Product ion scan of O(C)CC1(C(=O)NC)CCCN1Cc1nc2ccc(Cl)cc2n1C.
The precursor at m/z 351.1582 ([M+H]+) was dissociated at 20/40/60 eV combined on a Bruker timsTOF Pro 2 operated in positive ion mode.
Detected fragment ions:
#MZ  height  annotation
82.065  17  C5H8N+
85.065  3  C5H9O+
110.060  3  C6H8NO+
114.092  100  C6H12NO+
117.057  3
126.092  2  C7H12NO+
144.069  4  C9H8N2+
153.103  11  C8H13N2O+
179.038  80  C9H8ClN2+
185.129  29  C9H17N2O2+
260.095  2  C14H15ClN3+
292.121  35  C15H19ClN3O+
320.117  4  C16H19ClN3O2+
351.159  38  C17H24ClN4O2+
Collision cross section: 183.7
